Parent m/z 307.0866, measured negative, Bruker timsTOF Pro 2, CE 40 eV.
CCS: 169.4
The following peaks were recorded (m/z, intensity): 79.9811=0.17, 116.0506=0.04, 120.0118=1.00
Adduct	[M-H]-
Candidate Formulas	C13H16N4O3S (-1.4 ppm), C15H17ClN2O3 (+3.6 ppm), C10H18Cl2N6O (+6.4 ppm), C9H18ClN6O2P (+6.9 ppm); 56 CHNOPSFCl formulas within 10 ppm
Formula	C13H16N4O3S
Fragments	120.0118 C3H6NO2S-, 79.9811 H2NO2S-
Smiles	O=S(=O)(NCc1cn(-c2ccccc2CO)nn1)C1CC1
Name	N-({1-[2-(hydroxymethyl)phenyl]-1H-1,2,3-triazol-4-yl}methyl)cyclopropanesulfonamide
